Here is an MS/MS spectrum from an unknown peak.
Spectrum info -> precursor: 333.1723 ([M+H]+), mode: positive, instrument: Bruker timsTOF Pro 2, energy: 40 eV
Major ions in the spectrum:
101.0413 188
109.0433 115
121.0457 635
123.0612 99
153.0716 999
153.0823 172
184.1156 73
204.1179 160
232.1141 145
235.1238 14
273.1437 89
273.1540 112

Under [M+H]+, neutral M equals 333.1723 - 1.0073 = 332.1650 Da.
Mass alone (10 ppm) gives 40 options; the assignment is C17H21FN4O2, error +0.5 ppm, RDBE 9.
Explaining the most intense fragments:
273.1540 C15H18FN4+, loss of C2H4O2
232.1141 C14H15FNO+, loss of C3H7N3O
204.1179 C13H15FN+, loss of C4H7N3O2
184.1156 C10H15FNO+, loss of C7H7N3O
153.0716 C9H10FO+, loss of C8H12N4O
123.0612 C8H8F+, loss of C9H14N4O2
121.0457 C8H6F+, loss of C9H16N4O2
Structure: COC(C)(C(=O)N1CCC(n2cncn2)CC1)c1ccccc1F (C17H21FN4O2).
Stereochemistry: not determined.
